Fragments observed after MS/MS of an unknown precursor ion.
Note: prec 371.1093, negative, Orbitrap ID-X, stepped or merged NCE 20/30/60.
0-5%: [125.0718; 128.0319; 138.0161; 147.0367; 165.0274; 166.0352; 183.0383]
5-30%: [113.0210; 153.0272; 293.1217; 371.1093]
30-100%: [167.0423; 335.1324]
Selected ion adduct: [M+Cl]-
Q: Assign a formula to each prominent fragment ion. 335.1324 C16H17F2N4O2-; 293.1217 C14H15F2N4O-; 167.0423 C8H5F2N2-; 153.0272 C7H3F2N2-
What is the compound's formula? C16H18F2N4O2
What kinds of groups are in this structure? amide, benzene ring, piperidine, imidazole, aryl fluoride
Structure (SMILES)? CC(=O)N1CCC(NC(=O)Cn2cnc3cc(F)c(F)cc32)CC1
